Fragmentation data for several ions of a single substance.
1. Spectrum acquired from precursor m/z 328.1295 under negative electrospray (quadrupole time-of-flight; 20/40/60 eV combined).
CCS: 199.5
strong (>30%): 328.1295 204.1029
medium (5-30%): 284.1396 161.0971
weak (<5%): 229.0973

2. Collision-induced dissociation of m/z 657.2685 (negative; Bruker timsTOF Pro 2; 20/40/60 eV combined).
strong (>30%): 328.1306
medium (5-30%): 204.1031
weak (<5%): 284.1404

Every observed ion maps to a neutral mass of 329.1368 from 328.1295 as [M-H]-; 329.1379 from 657.2685 as [2M-H]-.
Q: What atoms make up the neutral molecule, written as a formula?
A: C17H19N3O4
Q: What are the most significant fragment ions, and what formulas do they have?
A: from the [2M-H]- precursor, 328.1306 C17H18N3O4-; 284.1404 C16H18N3O2-; 204.1031 C12H14NO2-
Q: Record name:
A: 2-[3-(4-phenyloxane-4-amido)-1H-pyrazol-1-yl]acetic acid
Q: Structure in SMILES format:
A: c1cn(CC(=O)O)nc1NC(=O)C1(c2ccccc2)CCOCC1
